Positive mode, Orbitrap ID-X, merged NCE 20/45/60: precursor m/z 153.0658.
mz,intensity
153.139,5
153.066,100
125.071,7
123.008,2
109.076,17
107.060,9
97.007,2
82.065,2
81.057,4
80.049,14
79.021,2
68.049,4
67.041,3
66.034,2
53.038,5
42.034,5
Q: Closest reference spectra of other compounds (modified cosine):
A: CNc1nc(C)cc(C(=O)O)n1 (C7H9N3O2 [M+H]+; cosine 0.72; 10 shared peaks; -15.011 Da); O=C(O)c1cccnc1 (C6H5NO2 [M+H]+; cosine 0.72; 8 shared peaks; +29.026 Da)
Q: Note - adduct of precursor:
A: [M+H]+
Q: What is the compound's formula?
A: C7H8N2O2
Q: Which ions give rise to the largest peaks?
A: 125.071 C6H9N2O+; 109.076 C6H9N2+; 107.060 C6H7N2+
Q: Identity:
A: 3,6-dimethylpyridazine-4-carboxylic acid
Q: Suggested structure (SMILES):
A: Cc1cc(C(=O)O)c(C)nn1
